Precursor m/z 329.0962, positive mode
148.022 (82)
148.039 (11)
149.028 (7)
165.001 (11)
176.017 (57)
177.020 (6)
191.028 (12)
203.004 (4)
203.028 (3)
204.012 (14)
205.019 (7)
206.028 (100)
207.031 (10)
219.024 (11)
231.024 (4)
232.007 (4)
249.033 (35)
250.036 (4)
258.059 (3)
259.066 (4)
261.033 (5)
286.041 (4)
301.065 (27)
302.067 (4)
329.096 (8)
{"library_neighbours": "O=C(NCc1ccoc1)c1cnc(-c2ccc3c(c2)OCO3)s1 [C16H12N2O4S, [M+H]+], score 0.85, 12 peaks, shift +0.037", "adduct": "[M+H]+", "formula": "C17H16N2O3S", "smiles": "O=C(NC1CC12CCC2)c1cnc(-c2ccc3c(c2)OCO3)s1", "instrument": "Bruker timsTOF Pro 2", "collision_energy": "40 eV", "ccs": "182.5"}
